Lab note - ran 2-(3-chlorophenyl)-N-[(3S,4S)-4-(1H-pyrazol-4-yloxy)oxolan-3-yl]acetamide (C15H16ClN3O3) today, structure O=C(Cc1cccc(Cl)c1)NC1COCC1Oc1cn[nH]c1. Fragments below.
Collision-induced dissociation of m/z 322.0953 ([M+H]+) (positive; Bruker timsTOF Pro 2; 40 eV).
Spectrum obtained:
(125.016, 1.00) <C7H6Cl+>, (170.094, 0.19) <C7H12N3O2+>, (222.069, 0.14) <C12H13ClNO+>, (85.040, 0.12) <C3H5N2O+>, (135.056, 0.09), (107.061, 0.08) <C6H7N2+>, (123.056, 0.06) <C6H7N2O+>, (97.040, 0.05) <C4H5N2O+>
(86.061, 0.04) <C4H8NO+>, (153.067, 0.04) <C7H9N2O2+>, (141.067, 0.03) <C6H9N2O2+>, (126.066, 0.03) <C5H8N3O+>, (152.084, 0.03), (89.039, 0.03) <C7H5+>, (111.056, 0.03) <C5H7N2O+>, (80.050, 0.03) <C5H6N+>
Collision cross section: 167.2
